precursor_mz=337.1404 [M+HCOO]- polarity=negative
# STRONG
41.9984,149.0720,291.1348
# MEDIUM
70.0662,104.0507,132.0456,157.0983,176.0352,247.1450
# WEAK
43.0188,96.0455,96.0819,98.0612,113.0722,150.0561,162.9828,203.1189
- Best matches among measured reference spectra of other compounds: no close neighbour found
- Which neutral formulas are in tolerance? C13H22F2N2OS (+0.4 ppm), C15H20N2O4 (-0.4 ppm), C15H26ClFS (-2.0 ppm), C16H21FN2S (+4.3 ppm), C8H17FN8O3 (+4.9 ppm); 12 CHNOPSFCl formulas within 5 ppm
- Candidate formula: C15H20N2O4
- Which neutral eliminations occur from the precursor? CH2O2 (formic acid from the adduct) to 291.1348
- SMILES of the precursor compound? CC1CC(NC(=O)NCc2cccc(C(=O)O)c2)C(C)O1
- Which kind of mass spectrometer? Orbitrap ID-X, MSn scans merged into one pseudo-MS2
- Energy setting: stepped or merged NCE 15/20/40/60
